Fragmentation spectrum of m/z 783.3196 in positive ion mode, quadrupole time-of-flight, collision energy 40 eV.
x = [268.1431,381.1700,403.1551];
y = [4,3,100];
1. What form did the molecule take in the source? [2M+Na]+
2. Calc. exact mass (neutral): 380.1649
3. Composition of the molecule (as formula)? C21H21FN4O2
4. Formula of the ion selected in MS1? C42H42F2N8NaO4+
5. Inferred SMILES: Cc1cc(C(=O)N2CCC(Oc3ncccc3F)CC2)nn1-c1ccccc1
6. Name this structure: 3-fluoro-2-{[1-(5-methyl-1-phenyl-1H-pyrazole-3-carbonyl)piperidin-4-yl]oxy}pyridine
